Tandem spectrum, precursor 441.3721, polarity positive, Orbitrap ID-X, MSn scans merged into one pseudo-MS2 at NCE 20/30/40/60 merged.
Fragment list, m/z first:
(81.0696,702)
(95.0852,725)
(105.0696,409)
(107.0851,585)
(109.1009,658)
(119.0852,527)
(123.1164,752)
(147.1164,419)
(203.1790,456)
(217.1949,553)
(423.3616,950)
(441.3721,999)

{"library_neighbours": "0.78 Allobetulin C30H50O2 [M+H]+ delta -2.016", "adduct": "[M+H-2H2O]+", "formula": "C30H52O4", "precursor_ion": "C30H49O2+", "fragments": "423.3616 C30H47O+, 217.1949 C16H25+, 123.1164 C9H15+, 119.0852 C9H11+, 109.1009 C8H13+, 107.0851 C8H11+, 95.0852 C7H11+, 81.0696 C6H9+", "np_class": "Terpenoids / Triterpenoids / Dammarane and Protostane triterpenoids", "smiles": "CC(C)=CCCC(C)(O)C1CCC2(C)C1C(O)CC1C3(C)CCC(O)C(C)(C)C3C(O)CC12C", "name": "Protopanaxatriol", "reported_from": "Panax ginseng"}
